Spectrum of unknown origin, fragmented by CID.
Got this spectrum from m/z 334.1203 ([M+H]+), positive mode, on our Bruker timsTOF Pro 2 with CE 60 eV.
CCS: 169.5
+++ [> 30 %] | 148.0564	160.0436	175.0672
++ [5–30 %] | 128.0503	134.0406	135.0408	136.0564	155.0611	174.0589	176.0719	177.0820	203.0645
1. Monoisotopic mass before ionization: 333.1125
2. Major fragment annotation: 177.0820 C10H10FN2+, 175.0672 C10H8FN2+, 160.0436 C9H5FN2+
3. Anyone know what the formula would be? C16H16FN3O4
4. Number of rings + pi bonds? 10
5. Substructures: carboxylic acid, amide, benzene ring, morpholine, aryl fluoride
6. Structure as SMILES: Cc1nc2cc(F)cc(C(=O)N3CCOC(C(=O)O)C3)c2nc1C
